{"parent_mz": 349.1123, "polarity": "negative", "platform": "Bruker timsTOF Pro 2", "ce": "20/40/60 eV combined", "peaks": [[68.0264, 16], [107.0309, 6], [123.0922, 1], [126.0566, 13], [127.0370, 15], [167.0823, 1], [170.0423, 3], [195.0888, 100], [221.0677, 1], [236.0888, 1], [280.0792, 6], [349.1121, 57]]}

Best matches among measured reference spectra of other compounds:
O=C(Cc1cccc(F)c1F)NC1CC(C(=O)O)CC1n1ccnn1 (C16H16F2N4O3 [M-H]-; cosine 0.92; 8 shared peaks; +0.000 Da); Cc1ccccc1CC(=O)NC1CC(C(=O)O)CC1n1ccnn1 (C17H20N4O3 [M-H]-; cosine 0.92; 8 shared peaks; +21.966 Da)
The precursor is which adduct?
[M-H]-
MolecularFormula:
C16H16F2N4O3
Structure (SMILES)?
c1(F)ccc(F)c(CC(=O)NC2CC(C(=O)O)CC2n2ccnn2)c1
